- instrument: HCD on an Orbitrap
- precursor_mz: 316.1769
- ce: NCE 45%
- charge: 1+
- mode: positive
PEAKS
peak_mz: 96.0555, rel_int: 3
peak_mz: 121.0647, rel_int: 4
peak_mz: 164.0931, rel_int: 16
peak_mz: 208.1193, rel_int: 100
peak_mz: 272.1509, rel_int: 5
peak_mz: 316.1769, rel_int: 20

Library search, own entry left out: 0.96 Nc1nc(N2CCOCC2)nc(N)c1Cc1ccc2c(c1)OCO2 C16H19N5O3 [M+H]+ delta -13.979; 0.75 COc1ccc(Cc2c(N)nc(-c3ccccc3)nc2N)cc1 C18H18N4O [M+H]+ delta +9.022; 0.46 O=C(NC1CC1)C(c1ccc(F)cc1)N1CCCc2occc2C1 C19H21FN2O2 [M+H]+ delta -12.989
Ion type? [M+H]+
Computed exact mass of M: 315.1695
What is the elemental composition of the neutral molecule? C16H21N5O2
What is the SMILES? O1CCN(c2nc(N)c(Cc3ccc(OC)cc3)c(N)n2)CC1
